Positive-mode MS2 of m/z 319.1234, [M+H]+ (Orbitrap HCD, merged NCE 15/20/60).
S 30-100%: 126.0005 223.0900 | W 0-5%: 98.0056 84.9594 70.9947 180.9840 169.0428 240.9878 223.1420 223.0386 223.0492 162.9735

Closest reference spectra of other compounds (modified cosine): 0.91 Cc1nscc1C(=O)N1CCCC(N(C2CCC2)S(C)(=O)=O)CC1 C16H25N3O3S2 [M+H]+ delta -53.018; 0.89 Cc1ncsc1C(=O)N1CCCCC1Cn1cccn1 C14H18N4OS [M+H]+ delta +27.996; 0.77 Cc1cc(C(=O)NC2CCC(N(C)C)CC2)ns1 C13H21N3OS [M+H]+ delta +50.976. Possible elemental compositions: C10H21F3N4S2 (+0.5 ppm), C12H25ClFO4P (-0.6 ppm), C15H24ClO3P (+3.0 ppm), C15H18N4O2S (+3.4 ppm), C22H19Cl (-4.4 ppm); 30 CHNOPSFCl formulas within 5 ppm. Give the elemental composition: C15H18N4O2S. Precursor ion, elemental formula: C15H19N4O2S+. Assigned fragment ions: 223.0900 C11H15N2OS+, 126.0005 C5H4NOS+, 98.0056 C4H4NS+. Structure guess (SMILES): Cc1ncsc1C(=O)N1CCCC(COc2ncccn2)C1.
